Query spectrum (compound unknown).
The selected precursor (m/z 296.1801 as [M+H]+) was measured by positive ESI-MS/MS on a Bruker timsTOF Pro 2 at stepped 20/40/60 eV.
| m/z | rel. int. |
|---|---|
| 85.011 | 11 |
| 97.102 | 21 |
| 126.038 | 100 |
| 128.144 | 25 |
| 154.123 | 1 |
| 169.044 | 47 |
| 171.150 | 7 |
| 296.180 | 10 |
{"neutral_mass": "295.1718", "precursor_ion": "C15H26N3OS+", "fragments": "171.150 C9H19N2O+, 169.044 C7H9N2OS+, 128.144 C8H18N+, 126.038 C6H8NS+, 97.102 C7H13+", "formula": "C15H25N3OS", "rdbe": "5", "groups": "urea; thiazole", "smiles": "Cc1nc(C(C)NC(=O)N(C)C2CCC(C)CC2)cs1"}
